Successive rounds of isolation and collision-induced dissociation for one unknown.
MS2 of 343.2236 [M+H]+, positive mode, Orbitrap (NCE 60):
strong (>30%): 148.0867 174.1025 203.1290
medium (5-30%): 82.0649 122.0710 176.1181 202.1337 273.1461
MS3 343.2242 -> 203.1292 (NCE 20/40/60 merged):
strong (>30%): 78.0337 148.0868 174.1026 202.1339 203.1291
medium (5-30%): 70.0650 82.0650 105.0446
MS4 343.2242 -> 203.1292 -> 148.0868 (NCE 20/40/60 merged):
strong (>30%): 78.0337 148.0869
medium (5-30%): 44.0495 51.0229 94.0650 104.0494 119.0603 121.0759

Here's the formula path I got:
C18H27N6O+ -(C7H12N2O)-> C11H15N4+ -(C3H5N)-> C8H10N3+
{"formula": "C18H26N6O", "smiles": "CC(C)c1noc(CN2CCN(c3cc(C4CCC4)ncn3)CC2)n1"}
